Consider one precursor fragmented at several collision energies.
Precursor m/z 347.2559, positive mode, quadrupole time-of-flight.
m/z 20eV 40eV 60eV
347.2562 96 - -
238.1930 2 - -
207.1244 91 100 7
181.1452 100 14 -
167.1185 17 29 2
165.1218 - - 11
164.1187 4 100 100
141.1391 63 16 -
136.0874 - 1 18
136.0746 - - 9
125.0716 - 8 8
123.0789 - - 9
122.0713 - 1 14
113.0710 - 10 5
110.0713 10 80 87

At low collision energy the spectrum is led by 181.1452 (C9H17N4+); at high energy, 164.1187 (C9H14N3+) takes over.
ADDUCT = [M+H]+
FORMULA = C18H30N6O
SMILES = CC(C)C(NC(=O)NC1CCN(CC2CC2)C1)c1nnc2n1CCC2
NAME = 3-[1-(cyclopropylmethyl)pyrrolidin-3-yl]-1-(2-methyl-1-{5H,6H,7H-pyrrolo[2,1-c][1,2,4]triazol-3-yl}propyl)urea
